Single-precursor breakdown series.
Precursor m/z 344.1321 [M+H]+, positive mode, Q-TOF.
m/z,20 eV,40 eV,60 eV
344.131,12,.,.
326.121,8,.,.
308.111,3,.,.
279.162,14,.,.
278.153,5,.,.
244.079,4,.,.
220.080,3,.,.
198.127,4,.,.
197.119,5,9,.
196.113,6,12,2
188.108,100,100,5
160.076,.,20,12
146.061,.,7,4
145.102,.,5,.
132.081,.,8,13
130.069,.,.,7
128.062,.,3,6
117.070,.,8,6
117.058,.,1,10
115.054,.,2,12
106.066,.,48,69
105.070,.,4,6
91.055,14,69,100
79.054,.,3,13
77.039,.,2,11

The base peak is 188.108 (C12H14NO+) when the collision energy is low and 91.055 (C7H7+) when it is high.
- Which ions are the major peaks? 188.108 C12H14NO+; 160.076 C10H10NO+; 132.081 C9H10N+; 106.066 C7H8N+; 91.055 C7H7+; 79.054 C6H7+; 77.039 C6H5+
- Neutral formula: C19H21NO3S
- Tentative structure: O=C(Nc1cccc(CS(=O)(=O)Cc2ccccc2)c1)C1CCC1
